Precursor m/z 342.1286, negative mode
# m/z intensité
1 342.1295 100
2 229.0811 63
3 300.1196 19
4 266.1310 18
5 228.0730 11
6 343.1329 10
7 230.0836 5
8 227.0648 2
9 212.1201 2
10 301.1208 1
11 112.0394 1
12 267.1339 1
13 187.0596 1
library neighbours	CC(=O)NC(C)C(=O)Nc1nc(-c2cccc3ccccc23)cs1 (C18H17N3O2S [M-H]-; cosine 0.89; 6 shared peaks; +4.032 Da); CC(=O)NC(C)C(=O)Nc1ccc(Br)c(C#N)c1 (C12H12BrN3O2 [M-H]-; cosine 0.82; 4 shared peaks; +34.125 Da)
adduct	[M-H]-
neutral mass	343.1354
candidate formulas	C10H23ClFN7OS (+0.4 ppm), C18H21N3O2S (+1.2 ppm), C11H18FN9OS (+5.7 ppm), C15H23Cl2N5 (+8.2 ppm); 58 CHNOPSFCl formulas within 10 ppm
formula	C18H21N3O2S
precursor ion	C18H20N3O2S-
fragments	300.1196 C16H18N3OS-; 229.0811 C13H13N2S-; 228.0730 C13H12N2S-
smiles	CC(=O)NC(C)C(=O)Nc1nc(-c2ccc3c(c2)CCCC3)cs1
instrument	Bruker timsTOF Pro 2
collision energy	stepped 20/40/60 eV
ccs	195.1
